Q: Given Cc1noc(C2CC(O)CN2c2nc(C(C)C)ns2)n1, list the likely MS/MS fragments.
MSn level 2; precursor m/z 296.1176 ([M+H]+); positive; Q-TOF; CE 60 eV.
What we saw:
125.0177(100) = C5H5N2S+ / 93.0454(93) = C5H5N2+ / 88.0220(81) / 156.0603(44) = C6H10N3S+ / 102.0375(36) / 98.0063(32) = C4H4NS+ / 67.0425(32) = C4H5N+ / 194.0744(30) = C9H12N3S+ / 116.0171(20) / 111.0560(17) = C5H7N2O+ / 87.0018(12) = C2H3N2S+ / 92.0378(12) = C5H4N2+
